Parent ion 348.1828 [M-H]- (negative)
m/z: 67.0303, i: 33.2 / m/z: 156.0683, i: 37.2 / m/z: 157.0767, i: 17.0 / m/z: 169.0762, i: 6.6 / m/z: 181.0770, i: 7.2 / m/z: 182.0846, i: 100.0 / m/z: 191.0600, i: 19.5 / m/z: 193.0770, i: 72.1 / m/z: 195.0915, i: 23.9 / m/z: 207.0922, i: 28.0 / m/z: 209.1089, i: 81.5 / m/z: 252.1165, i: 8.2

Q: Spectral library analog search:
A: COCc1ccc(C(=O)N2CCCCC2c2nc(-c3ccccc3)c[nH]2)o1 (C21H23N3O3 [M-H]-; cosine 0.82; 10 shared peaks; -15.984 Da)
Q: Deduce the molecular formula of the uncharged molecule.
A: C20H23N5O
Q: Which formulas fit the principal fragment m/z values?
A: 209.1089 C14H13N2-; 207.0922 C14H11N2-; 195.0915 C13H11N2-; 193.0770 C13H9N2-; 182.0846 C12H10N2-; 157.0767 C10H9N2-; 156.0683 C10H8N2-; 67.0303 C3H3N2-
Q: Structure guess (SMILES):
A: CCn1nccc1C(=O)N1CCCCC1c1nc(-c2ccccc2)c[nH]1
Q: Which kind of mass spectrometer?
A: Bruker timsTOF Pro 2
Q: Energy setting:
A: 60 eV
Q: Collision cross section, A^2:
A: 187.5
